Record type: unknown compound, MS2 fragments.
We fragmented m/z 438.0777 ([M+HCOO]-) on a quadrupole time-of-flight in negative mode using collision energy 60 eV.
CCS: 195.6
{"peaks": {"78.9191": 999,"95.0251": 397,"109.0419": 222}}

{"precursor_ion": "C17H21BrN5O4-", "fragments": "109.0419 C5H5N2O-, 95.0251 C4H3N2O-, 78.9191 Br-", "diagnostic_ions": "78.9191 = bromide", "formula": "C16H20BrN5O2", "groups": "amide, primary amine, benzene ring, aryl bromide", "smiles": "NCCn1cc(C(=O)NC2(c3ccc(Br)cc3)CCOCC2)nn1", "name": "1-(2-aminoethyl)-N-[4-(4-bromophenyl)oxan-4-yl]-1H-1,2,3-triazole-4-carboxamide"}
